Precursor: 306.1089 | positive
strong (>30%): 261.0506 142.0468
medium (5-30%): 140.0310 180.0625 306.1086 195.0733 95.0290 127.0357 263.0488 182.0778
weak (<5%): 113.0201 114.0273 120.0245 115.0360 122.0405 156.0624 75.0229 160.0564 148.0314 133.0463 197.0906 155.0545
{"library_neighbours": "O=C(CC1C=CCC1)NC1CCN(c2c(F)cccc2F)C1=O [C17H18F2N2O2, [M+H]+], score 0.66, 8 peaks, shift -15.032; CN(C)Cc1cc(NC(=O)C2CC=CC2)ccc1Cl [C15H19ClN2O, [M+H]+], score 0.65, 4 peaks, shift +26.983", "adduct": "[M+H]+", "candidate_formulas": "C12H17F2N3O2S (+2.2 ppm), C7H12F5N7O (-2.4 ppm), C9H16ClN7O3 (+4.3 ppm), C12H12FN7O2 (-6.6 ppm); 45 CHNOPSFCl formulas within 10 ppm", "formula": "C12H17F2N3O2S", "precursor_ion": "C12H18F2N3O2S+", "fragments": "261.0506 C10H11F2N2O2S+, 195.0733 C10H9F2N2+, 180.0625 C10H8F2N+, 142.0468 C7H6F2N+, 140.0310 C7H4F2N+", "groups": "aniline nitrogen, sulfonamide, benzene ring, pyrrolidine, aryl fluoride", "name": "{[1-(2,4-difluorophenyl)pyrrolidin-3-yl]sulfamoyl}dimethylamine", "smiles": "Fc1ccc(N2CCC(NS(=O)(=O)N(C)C)C2)c(F)c1", "instrument": "Bruker timsTOF Pro 2", "collision_energy": "20/40/60 eV combined", "ccs": "159.6"}
